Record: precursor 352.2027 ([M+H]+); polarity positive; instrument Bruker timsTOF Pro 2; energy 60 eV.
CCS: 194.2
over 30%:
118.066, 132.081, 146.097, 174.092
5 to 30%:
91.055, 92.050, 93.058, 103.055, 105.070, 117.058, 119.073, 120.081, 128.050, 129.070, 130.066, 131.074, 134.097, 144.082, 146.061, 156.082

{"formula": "C21H25N3O2", "smiles": "N(C(=O)C(CCC)c1ccccn1)C(C)c1ccc2c(c1)CCC(=O)N2"}
